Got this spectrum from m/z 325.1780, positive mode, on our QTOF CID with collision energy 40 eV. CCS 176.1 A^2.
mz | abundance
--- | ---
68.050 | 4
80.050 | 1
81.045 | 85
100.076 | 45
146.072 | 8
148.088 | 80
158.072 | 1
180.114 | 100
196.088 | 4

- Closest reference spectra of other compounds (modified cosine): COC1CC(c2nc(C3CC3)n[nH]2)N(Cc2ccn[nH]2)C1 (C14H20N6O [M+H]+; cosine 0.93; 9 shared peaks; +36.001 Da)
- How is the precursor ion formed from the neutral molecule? [M+H]+
- Mass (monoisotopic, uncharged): 324.1699
- Identify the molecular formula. C17H20N6O
- Connectivity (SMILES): COC1CC(c2nc(-c3cccnc3)c[nH]2)N(Cc2ccn[nH]2)C1
- Which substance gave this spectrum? 3-{2-[(2S,4R)-4-methoxy-1-[(1H-pyrazol-5-yl)methyl]pyrrolidin-2-yl]-1H-imidazol-4-yl}pyridine
